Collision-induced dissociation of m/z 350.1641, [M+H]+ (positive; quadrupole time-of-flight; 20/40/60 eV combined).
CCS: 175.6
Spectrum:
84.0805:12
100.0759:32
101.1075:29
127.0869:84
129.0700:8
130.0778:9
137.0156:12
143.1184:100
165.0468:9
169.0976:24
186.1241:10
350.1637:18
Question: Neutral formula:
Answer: C18H24ClN3O2
Question: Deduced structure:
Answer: CC(=O)N1CCCN(C(=O)NCC2(c3ccc(Cl)cc3)CC2)CC1
